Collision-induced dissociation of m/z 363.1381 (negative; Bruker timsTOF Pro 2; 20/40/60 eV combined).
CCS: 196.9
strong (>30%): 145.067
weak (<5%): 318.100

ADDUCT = [M-H]-
NEUTRAL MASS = 364.1457
FORMULA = C18H24N2O4S
SMILES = CC1CCCN(C(=O)c2oc3ccccc3c2CS(C)(=O)=O)C1CN
NAME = 1-{1-[3-(methanesulfonylmethyl)-1-benzofuran-2-carbonyl]-3-methylpiperidin-2-yl}methanamine
